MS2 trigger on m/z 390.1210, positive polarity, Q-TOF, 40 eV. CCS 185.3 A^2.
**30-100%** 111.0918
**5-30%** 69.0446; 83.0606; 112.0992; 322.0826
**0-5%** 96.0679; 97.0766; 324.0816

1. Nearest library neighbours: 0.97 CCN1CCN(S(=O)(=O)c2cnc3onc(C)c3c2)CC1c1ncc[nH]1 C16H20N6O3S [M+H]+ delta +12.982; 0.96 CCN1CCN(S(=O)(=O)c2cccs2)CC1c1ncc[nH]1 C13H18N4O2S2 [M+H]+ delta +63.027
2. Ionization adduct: [M+H]+
3. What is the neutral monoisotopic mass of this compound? 389.1133
4. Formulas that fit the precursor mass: C15H18F3N5O2S (+1.0 ppm), C14H17F2N5O6 (-2.5 ppm), C20H18ClF2N3O (+7.9 ppm), C19H20ClF4NO (-8.3 ppm); 136 CHNOPSFCl formulas within 10 ppm
5. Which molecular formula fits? C15H18F3N5O2S
6. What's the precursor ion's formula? C15H19F3N5O2S+
7. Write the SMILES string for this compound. C1C(c2ncc[nH]2)N(CC)CCN1S(=O)(=O)c1ccc(C(F)(F)F)nc1
